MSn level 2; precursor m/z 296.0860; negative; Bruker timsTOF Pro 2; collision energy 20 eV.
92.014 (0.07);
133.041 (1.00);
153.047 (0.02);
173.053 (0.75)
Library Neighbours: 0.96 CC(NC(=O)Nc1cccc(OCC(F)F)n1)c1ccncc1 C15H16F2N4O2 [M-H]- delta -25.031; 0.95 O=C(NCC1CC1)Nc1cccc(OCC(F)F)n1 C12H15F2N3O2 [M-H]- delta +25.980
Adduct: [M-H]-
Candidate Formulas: C8H19N5O3S2 (+1.2 ppm), C13H13F2N3O3 (+2.6 ppm), C11H18F2NO4P (-2.9 ppm); 35 CHNOPSFCl formulas within 10 ppm
Formula: C13H13F2N3O3
Fragments: 173.053 C7H7F2N2O-, 133.041 C7H5N2O-, 92.014 C5H2NO-
Smiles: O=C(NCc1ccco1)Nc1cccc(OCC(F)F)n1
